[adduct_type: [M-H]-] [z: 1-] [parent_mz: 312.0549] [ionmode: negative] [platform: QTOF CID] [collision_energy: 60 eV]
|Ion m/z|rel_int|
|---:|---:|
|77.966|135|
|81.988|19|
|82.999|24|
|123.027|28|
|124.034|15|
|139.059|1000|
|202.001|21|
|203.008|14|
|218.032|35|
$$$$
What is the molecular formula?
C11H17F2NO3S2
Inferred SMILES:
CC(C)(C)c1ccc(S(=O)(=O)NCC(F)(F)CO)s1
